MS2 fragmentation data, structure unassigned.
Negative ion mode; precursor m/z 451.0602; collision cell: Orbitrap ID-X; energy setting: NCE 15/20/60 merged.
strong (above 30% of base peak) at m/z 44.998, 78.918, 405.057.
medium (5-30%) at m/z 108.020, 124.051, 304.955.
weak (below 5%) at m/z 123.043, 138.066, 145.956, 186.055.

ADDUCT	[M+HCOO]-
PRECURSOR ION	C18H20BrN4O5-
FRAGMENTS	138.066 C6H8N3O-, 124.051 C5H6N3O-, 123.043 C5H5N3O-, 108.020 C4H2N3O-, 78.918 Br-
FORMULA	C17H19BrN4O3
RDBE	10
SMILES	COc1ccc(Br)c(C(=O)N2CCC(n3cc(NC(C)=O)cn3)C2)c1
